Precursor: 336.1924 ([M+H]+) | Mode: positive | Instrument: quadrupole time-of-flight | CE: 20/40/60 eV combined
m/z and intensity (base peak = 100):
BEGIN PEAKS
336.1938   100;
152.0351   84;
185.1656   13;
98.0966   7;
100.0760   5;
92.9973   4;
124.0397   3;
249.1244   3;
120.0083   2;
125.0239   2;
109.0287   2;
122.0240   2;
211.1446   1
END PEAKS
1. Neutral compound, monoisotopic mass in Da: 335.1845
2. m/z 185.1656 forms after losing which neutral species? C7H5NO3
3. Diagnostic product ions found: 100.0760 = methylene-morpholinium
4. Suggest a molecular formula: C17H25N3O4
5. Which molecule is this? 4-methoxy-5-[(3R)-3-[(morpholin-4-yl)methyl]piperidine-1-carbonyl]-1,2-dihydropyridin-2-one
6. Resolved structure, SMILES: COc1cc(=O)[nH]cc1C(=O)N1CCCC(CN2CCOCC2)C1
